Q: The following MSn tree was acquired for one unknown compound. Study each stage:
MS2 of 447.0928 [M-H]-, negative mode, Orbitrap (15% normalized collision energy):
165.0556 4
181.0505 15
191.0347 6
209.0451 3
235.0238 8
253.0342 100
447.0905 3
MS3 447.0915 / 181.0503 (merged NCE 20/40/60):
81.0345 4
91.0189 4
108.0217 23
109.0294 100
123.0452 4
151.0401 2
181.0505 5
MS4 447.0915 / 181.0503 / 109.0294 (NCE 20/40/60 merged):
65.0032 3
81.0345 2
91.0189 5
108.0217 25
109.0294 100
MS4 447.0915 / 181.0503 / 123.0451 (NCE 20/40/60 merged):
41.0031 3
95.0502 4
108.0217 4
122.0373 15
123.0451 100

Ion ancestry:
C21H19O11-, minus C12H10O7 gives C9H9O4-, minus C3H4O2 gives C6H5O2-
C21H19O11-, minus C12H10O7 gives C9H9O4-, minus C2H2O2 gives C7H7O2-
What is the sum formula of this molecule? C21H20O11
Biosynthetic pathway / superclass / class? Shikimates and Phenylpropanoids; Phenylpropanoids (C6-C3); Cinnamic acids and derivatives
Identify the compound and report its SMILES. COc1ccc(C=CC(=O)OC(C(=O)O)C(O)(Cc2ccc(O)c(O)c2)C(=O)O)cc1O
Library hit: Cimicifugic acid B
Best-known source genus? Actaea
